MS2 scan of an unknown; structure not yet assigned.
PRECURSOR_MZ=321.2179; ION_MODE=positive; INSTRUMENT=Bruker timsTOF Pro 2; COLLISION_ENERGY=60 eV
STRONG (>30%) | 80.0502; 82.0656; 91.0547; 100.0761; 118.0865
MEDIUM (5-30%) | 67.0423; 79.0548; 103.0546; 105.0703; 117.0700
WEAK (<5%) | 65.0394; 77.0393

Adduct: [M+H]+
Formula: C18H28N2O3
Smiles: CC(C)C(CNC(=O)N1CC(O)CC1CO)Cc1ccccc1
Name: (2S,4S)-N-(2-benzyl-3-methylbutyl)-4-hydroxy-2-(hydroxymethyl)pyrrolidine-1-carboxamide
